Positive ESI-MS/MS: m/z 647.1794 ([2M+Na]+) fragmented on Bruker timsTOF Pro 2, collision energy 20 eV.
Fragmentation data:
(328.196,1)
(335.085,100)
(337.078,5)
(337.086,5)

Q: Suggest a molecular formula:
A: C14H17FN2O3S
